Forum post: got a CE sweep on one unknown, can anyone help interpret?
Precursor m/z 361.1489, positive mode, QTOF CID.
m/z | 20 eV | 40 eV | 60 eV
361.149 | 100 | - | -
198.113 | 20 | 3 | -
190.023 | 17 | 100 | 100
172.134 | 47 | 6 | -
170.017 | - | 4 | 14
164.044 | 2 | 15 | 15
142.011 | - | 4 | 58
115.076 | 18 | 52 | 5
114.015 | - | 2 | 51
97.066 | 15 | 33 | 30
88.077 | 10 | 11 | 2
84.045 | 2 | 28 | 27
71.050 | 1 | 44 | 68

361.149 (C15H20F3N4O3+) rules the low-energy spectrum, and 190.023 (C6H3F3N3O+) rules the high-energy one.
Which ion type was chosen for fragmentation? [M+H]+. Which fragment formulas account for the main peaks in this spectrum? 198.113 C10H16NO3+, 190.023 C6H3F3N3O+, 172.134 C9H18NO2+, 170.017 C6H2F2N3O+, 115.076 C6H11O2+, 114.015 C5H2F2N+, 97.066 C6H9O+, 88.077 C4H10NO+. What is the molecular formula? C15H19F3N4O3. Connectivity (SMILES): CC1CN(C(=O)Nc2ccc(C(F)(F)F)nn2)CC2(CCOC2C)O1.
